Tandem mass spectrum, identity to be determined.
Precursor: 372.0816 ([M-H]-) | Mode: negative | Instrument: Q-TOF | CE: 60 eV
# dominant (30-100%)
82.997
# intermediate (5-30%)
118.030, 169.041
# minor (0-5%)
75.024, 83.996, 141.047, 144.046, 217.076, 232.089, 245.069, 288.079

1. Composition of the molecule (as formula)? C21H15N3O2S
2. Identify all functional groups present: amide; benzene ring; pyridine; thiophene
3. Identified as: N-{3-[(quinolin-3-yl)carbamoyl]phenyl}thiophene-2-carboxamide
4. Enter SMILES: C(=O)(Nc1cccc(C(=O)Nc2cnc3ccccc3c2)c1)c1cccs1
